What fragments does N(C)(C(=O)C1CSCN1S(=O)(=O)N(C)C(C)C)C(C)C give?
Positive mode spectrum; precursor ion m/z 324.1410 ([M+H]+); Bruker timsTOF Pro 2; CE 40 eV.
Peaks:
strong (>30%): 88.022 104.016 167.979 181.010
medium (5-30%): 86.006 93.995 99.055 145.043 187.090 209.005 251.053
weak (<5%): 86.060 125.108 128.108 136.043
Ion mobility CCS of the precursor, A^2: 258.9
